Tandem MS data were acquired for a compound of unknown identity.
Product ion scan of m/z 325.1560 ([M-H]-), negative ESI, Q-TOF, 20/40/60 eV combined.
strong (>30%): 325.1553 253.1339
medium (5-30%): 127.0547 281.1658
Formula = C19H22N2O3
Smiles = O=C(O)CCN1CCCC(NC(=O)c2ccc3ccccc3c2)C1
